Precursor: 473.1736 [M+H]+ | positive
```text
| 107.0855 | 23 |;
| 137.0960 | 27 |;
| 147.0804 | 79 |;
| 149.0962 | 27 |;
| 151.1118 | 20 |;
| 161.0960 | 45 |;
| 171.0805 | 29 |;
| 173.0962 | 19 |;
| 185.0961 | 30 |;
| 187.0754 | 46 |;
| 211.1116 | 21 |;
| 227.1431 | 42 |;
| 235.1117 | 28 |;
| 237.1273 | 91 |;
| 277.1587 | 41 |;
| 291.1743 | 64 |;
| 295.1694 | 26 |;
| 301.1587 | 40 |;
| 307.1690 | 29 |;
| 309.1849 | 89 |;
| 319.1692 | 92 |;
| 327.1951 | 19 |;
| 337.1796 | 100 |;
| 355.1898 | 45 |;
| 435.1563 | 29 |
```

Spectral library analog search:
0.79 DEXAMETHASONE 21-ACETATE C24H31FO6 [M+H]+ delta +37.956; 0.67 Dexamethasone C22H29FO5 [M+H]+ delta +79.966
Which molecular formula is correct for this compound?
C22H30FO8P
Peak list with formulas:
337.1796 C22H25O3+, 319.1692 C22H23O2+, 309.1849 C21H25O2+, 237.1273 C17H17O+, 147.0804 C10H11O+
Structure, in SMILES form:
CC1CC2C3CCC4=CC(=O)C=CC4(C)C3(F)C(O)CC2(C)C1(O)C(=O)COP(=O)(O)O
Instrument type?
Orbitrap ID-X
CE:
20% (normalized)
